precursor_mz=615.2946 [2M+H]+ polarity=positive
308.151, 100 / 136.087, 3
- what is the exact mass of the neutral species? 307.1433
- Which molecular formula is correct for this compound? C17H17N5O
- Which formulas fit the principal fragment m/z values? 308.151 C17H18N5O+; 136.087 C7H10N3+
- SMILES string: O=C(NCc1nnc2n1CCCC2)c1nccc2ccccc12
- Library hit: N-({5H,6H,7H,8H-[1,2,4]triazolo[4,3-a]pyridin-3-yl}methyl)isoquinoline-1-carboxamide
- MS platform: Bruker timsTOF Pro 2
- CE: 40 eV
- CCS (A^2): 235.0
